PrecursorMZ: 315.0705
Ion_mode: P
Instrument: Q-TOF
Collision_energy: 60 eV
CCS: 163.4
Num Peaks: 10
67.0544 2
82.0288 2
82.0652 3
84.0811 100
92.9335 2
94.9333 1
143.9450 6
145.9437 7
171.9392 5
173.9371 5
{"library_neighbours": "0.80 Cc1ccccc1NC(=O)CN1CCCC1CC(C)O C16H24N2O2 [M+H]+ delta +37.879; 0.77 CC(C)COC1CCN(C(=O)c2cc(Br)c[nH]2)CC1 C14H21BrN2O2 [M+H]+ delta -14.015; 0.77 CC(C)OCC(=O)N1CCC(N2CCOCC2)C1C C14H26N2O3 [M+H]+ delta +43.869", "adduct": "[M+H]+", "neutral_mass": "314.0630", "formula": "C13H19BrN2O2", "diagnostic_ions": "84.0811 = tetrahydropyridinium (piperidine type)", "smiles": "CCCOC1CCCN(C(=O)c2cc(Br)c[nH]2)C1", "name": "1-(4-bromo-1H-pyrrole-2-carbonyl)-3-propoxypiperidine"}
